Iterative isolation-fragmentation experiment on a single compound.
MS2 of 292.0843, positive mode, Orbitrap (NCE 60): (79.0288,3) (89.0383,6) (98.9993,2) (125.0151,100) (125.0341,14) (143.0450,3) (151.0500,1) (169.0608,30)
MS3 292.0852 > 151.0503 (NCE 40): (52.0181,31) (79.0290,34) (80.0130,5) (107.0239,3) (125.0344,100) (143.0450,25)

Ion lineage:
C14H15ClN3O2+ -(C7H8ClN)-> C7H7N2O2+
{"adduct": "[M+H]+", "formula": "C14H14ClN3O2", "name": "N-[(4-chlorophenyl)methyl]-5H,6H,8H-imidazo[2,1-c][1,4]oxazine-2-carboxamide", "smiles": "O=C(NCc1ccc(Cl)cc1)c1cn2c(n1)COCC2"}
